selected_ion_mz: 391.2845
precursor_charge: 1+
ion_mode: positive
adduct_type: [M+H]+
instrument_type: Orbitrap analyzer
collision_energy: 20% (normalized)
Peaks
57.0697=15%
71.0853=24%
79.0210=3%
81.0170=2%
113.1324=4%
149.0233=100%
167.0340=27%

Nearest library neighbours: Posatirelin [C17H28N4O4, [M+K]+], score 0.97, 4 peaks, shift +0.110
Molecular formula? C24H38O4
Q: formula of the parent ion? C24H39O4+
Determine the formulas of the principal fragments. 167.0340 C8H7O4+, 149.0233 C8H5O3+, 113.1324 C8H17+, 71.0853 C5H11+, 57.0697 C4H9+
Which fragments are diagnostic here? 57.0697 = butyl cation
Which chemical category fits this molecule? Benzenoids > Benzene and substituted derivatives
Structure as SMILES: CCCCCCCCOC(=O)c1ccccc1C(=O)OCCCCCCCC
Name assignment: Dioctyl phthalate
